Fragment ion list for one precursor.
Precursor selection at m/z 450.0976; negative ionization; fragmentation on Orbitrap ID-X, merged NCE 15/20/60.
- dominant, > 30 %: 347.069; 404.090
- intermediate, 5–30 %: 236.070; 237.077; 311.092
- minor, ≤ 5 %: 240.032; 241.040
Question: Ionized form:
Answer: [M+HCOO]-
Question: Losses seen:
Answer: CH2O2 (formic acid from the adduct) to 404.090
Question: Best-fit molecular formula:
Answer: C21H16ClN5O2
Question: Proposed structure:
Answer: c1cc(C(=O)c2ccc3nc(Nc4ccc(Cl)cc4)[nH]c3c2)cc(C(=O)NC)n1
Question: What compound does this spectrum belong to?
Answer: 4-{2-[(4-CHLOROPHENYL)AMINO]-1H-1,3-BENZODIAZOLE-5-CARBONYL}-N-METHYLPYRIDINE-2-CARBOXAMIDE
